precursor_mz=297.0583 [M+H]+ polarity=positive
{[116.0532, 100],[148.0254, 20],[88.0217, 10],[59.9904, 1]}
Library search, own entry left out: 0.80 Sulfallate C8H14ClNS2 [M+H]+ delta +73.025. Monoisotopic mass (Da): 296.0509. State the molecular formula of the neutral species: C10H20N2S4. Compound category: Organonitrogen compounds / Amines. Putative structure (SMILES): CCN(CC)C(=S)SSC(=S)N(CC)CC. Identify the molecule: disulfiram. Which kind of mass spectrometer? Orbitrap ID-X. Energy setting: 15% (normalized).
